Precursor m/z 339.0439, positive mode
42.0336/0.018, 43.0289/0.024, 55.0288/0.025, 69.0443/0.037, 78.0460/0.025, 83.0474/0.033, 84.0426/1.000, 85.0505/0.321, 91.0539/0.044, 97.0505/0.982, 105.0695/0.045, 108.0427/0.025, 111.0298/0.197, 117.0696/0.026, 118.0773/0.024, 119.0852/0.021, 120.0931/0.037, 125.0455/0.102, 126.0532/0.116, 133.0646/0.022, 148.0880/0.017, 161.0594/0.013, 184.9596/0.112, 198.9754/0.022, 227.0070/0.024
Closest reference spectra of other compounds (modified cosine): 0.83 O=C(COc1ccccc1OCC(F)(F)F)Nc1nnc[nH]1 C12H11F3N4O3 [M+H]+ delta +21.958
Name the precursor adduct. [M+H]+
Q: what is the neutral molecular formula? C13H15BrN4O2
Key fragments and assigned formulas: 126.0532 C4H6N4O+; 111.0298 C3H3N4O+; 97.0505 C3H5N4+; 85.0505 C2H5N4+; 84.0426 C2H4N4+
Diagnostic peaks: 91.0539 = benzyl/tropylium
Rings/DBs: 8
Elucidated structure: CC(C)c1ccc(OCC(=O)Nc2ncn[nH]2)c(Br)c1
Instrument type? Orbitrap ID-X
Energy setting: 60% (normalized)
